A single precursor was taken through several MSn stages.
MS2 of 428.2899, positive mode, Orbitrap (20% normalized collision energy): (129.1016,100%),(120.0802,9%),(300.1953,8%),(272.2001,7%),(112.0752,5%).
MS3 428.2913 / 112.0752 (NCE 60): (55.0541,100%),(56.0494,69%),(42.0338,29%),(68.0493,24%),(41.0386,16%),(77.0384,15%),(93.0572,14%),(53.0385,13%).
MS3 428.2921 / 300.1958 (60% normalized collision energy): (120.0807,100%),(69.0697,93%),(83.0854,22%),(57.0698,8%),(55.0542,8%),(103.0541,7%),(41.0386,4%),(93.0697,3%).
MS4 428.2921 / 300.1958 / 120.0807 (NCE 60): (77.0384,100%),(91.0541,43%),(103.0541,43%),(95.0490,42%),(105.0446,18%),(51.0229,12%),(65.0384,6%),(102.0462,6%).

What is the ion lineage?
C25H38N3O3+, minus C19H28N2O2 gives C6H10NO+
C25H38N3O3+, minus C6H12N2O gives C19H26NO2+, minus C11H16O2 gives C8H10N+
Precursor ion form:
[M+H]+
Proposed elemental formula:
C25H37N3O3
Proposed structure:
CC(C)C1CCC(C(=O)NC(Cc2ccccc2)C(=O)N2CCC(C(N)=O)CC2)CC1
